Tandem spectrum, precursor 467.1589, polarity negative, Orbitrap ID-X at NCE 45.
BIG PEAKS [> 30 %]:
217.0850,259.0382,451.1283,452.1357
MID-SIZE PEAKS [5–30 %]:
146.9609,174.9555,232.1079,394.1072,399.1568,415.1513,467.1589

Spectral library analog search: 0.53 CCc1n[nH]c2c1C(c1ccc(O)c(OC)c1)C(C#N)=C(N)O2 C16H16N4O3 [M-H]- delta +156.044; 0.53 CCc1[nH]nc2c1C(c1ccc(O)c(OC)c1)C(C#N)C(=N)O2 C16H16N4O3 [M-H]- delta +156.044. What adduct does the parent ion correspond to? [M-H]-. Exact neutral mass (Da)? 468.1677. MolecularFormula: C23H25ClN6O3. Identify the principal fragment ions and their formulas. 452.1357 C22H21ClN6O3-; 451.1283 C22H20ClN6O3-; 399.1568 C22H19N6O2-. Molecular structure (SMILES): CNC(=O)c1ccccc1Nc1nc(Nc2ccc(N3CCOCC3)cc2OC)ncc1Cl.
